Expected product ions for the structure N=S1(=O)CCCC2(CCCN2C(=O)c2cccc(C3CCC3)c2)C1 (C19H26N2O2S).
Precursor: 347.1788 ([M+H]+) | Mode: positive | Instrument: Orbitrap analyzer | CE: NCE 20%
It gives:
abundant [over 30%]: m/z 282.1852 [C19H24NO+],347.1785 [C19H27N2O2S+]
less abundant [5 to 30%]: m/z 159.0804 [C11H11O+],240.1382 [C16H18NO+],241.1460 [C16H19NO+]
low abundance [up to 5%]: m/z 110.0963 [C7H12N+],154.0683 [C8H12NS+],158.0724 [C11H10O+],172.0791 [C8H14NOS+],255.1618 [C17H21NO+],283.1933 [C19H25NO+],330.1526 [C19H24NO2S+]
